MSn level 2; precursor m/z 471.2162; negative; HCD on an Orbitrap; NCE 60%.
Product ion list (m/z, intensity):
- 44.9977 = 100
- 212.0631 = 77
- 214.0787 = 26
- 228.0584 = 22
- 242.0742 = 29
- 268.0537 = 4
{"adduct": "[M+HCOO]-", "candidate_formulas": "C16H35ClN6O3S (0.0 ppm), C22H27FN6O2 (+0.1 ppm), C10H30F3N10O3P (-2.8 ppm), C17H30N8O3S (+4.3 ppm); 54 CHNOPSFCl formulas within 5 ppm", "formula": "C22H27FN6O2", "precursor_ion": "C23H28FN6O4-", "name": "N-[2-(4-ETHYLPIPERAZIN-1-YL)ETHYL]-2-[3-(4-FLUOROPHENYL)-2-OXO-1H,2H,3H-IMIDAZO[4,5-B]PYRIDIN-1-YL]ACETAMIDE", "smiles": "CCN1CCN(CCNC(=O)Cn2c(=O)n(-c3ccc(F)cc3)c3ncccc32)CC1"}
